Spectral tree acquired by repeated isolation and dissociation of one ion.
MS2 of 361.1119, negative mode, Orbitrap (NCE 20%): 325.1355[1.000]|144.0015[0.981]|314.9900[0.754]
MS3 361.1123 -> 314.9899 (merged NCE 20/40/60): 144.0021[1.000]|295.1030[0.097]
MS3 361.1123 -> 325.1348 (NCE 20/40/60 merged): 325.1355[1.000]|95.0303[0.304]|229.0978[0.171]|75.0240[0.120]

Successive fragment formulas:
C19H19ClFN2O2- -(H16NO)-> C19H3ClFNO-
C19H19ClFN2O2- -(ClH)-> C19H18FN2O2-
adduct: [M+Cl]-
formula: C19H19FN2O2
smiles: O=C(Nc1ccc(CC(=O)N2CCCC2)cc1)c1cccc(F)c1
